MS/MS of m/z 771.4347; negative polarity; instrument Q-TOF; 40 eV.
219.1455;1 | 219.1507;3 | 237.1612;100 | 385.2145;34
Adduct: [2M-H]-
Formula: C22H30N2O4
Fragments: 385.2145 C22H29N2O4-; 237.1612 C13H21N2O2-; 219.1507 C13H19N2O-
Groups: carboxylic acid, amide, benzene ring
Smiles: O=C(NCC(C(=O)O)c1ccccc1)C1CCC(NC(=O)C2CCCC2)CC1
Name: 3-[(4-cyclopentaneamidocyclohexyl)formamido]-2-phenylpropanoic acid
